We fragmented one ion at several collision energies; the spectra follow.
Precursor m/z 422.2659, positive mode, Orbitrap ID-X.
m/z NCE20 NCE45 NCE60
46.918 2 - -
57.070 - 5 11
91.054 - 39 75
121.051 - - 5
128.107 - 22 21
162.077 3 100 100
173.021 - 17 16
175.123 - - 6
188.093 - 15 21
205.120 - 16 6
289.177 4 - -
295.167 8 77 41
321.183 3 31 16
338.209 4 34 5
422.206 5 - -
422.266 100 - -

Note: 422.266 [C23H32N7O+] is the top peak at low CE, replaced by 162.077 [C7H8N5+] once the energy is high.
What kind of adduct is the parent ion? [M+H]+
Write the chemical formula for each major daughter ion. 338.209 C18H24N7+; 321.183 C18H21N6+; 295.167 C16H19N6+; 205.120 C9H13N6+; 188.093 C9H10N5+; 162.077 C7H8N5+; 128.107 C7H14NO+; 91.054 C7H7+
Which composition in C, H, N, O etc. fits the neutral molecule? C23H31N7O
Tentative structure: n1cnc(N2CCN(Cc3ccccc3)CC2)c2cnn(CCNC(=O)CC(C)C)c12
